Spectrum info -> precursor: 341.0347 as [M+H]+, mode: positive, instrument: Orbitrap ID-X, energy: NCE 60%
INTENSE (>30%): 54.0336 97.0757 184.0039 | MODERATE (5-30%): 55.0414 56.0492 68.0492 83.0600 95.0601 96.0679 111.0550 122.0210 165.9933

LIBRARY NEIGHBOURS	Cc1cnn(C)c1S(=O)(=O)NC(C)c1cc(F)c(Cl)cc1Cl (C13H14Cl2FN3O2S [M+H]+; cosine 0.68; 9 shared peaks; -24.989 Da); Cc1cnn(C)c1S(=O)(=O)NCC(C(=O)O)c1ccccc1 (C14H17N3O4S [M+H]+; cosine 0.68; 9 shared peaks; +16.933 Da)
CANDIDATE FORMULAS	C10H11F3N4O2S2 (-0.4 ppm), C8H5F5N8S (-1.1 ppm), C9H7F3N4O7 (+2.2 ppm), C10H15Cl2N4O3P (+4.5 ppm); 67 CHNOPSFCl formulas within 5 ppm
FORMULA	C10H11F3N4O2S2
FRAGMENTS	165.9933 C5H3F3NS+, 97.0757 C5H9N2+, 96.0679 C5H8N2+, 95.0601 C5H7N2+, 83.0600 C4H7N2+
RDBE	6
SMILES	Cc1cnn(C)c1S(=O)(=O)NCc1nc(C(F)(F)F)cs1
